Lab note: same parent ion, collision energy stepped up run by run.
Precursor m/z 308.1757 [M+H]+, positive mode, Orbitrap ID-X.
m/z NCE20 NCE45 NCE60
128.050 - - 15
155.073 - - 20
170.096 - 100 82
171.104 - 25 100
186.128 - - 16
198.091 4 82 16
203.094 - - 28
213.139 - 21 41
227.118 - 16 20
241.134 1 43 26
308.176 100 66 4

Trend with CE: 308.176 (C19H22N3O+) dominant early, 171.104 (C12H13N+) dominant late.
Q: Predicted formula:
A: C19H21N3O
Q: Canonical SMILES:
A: CC(C)c1cc(C(=O)NCCn2cccc2)c2ccccc2n1
